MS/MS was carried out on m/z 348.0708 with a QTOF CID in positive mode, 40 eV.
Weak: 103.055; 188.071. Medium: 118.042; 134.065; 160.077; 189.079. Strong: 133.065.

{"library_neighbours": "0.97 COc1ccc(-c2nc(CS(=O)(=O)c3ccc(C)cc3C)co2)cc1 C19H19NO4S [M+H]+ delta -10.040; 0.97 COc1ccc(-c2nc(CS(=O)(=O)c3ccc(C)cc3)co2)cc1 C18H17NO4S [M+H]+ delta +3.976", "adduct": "[M+H]+", "candidate_formulas": "C11H18N5O2PS2 (-1.2 ppm), C17H14FNO4S (+2.2 ppm), C9H15F6NO4S (+2.7 ppm), C11H13N3O10 (+9.9 ppm); 101 CHNOPSFCl formulas within 10 ppm", "formula": "C17H14FNO4S", "fragments": "188.071 C11H10NO2+", "smiles": "COc1ccc(-c2nc(CS(=O)(=O)c3ccc(F)cc3)co2)cc1"}
